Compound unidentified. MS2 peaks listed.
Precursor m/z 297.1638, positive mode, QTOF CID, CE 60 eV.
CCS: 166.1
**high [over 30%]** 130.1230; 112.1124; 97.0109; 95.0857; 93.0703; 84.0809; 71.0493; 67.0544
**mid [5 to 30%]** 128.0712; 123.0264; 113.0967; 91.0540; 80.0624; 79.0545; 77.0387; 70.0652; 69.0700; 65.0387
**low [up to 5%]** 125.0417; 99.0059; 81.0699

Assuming [M+H]+, what neutral mass results? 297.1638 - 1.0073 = 296.1565 Da.
Searched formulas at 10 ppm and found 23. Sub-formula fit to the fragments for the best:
C15H24N2O2S +2.3 ppm, 100%
C10H19F3N6O -2.4 ppm, 77%
C12H22F2N2O4 +5.9 ppm, 84%
C8H21FN8OS +7.5 ppm, 90%
C15H21FN2O3 +9.8 ppm, 84%
Chosen: C15H24N2O2S. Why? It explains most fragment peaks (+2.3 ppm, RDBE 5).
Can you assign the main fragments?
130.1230 C7H16NO+, loss of C8H9NOS
97.0109 C5H5S+, loss of C10H20N2O2
95.0857 C7H11+, loss of C8H14N2O2S
84.0809 C5H10N+, loss of C10H15NO2S; tetrahydropyridinium (piperidine type)
67.0544 C5H7+, loss of C10H18N2O2S
Putative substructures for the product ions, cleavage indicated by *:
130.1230 *N1CCCCC1CCO
97.0109 *Cc1cccs1
84.0809 *C1CCCCN1*
We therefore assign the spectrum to O=C(NCCCc1cccs1)N1CCCCC1CCO, a compound of formula C15H24N2O2S.
Exact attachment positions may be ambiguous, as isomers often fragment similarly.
